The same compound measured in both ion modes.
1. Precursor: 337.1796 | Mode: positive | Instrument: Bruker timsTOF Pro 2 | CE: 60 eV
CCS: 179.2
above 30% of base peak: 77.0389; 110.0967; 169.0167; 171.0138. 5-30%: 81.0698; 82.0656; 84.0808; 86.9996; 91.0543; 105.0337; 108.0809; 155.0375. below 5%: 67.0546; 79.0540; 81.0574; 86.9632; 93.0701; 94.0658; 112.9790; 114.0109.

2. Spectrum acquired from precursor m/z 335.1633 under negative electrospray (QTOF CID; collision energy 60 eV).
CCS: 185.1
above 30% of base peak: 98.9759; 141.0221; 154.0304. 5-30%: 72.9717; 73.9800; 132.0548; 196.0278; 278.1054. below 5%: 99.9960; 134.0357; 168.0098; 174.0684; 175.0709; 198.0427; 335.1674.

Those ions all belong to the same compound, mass 336.1723 from 337.1796 as [M+H]+; 336.1706 from 335.1633 as [M-H]-.
Empirical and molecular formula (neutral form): C17H25ClN4O
Product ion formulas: from the [M+H]+ precursor, 169.0167 C7H6ClN2O+; 110.0967 C7H12N+; 84.0808 C5H10N+; 82.0656 C5H8N+; 77.0389 C6H5+
Structure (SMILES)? CC(C)N1C2CCC1CN(C(=O)c1[nH]nc(C3CC3)c1Cl)CC2
Chemical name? 3-(4-chloro-3-cyclopropyl-1H-pyrazole-5-carbonyl)-9-(propan-2-yl)-3,9-diazabicyclo[4.2.1]nonane
